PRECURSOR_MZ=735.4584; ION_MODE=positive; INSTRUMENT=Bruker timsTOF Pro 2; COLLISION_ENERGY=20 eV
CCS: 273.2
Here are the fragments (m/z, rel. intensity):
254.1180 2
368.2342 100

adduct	[2M+H]+
neutral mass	367.2260
formula	C22H29N3O2
fragments	368.2342 C22H30N3O2+
rdbe	10
smiles	CCN1CCN(Cc2ccc(NC(=O)CCOc3ccccc3)cc2)CC1
name	N-{4-[(4-ethylpiperazin-1-yl)methyl]phenyl}-3-phenoxypropanamide
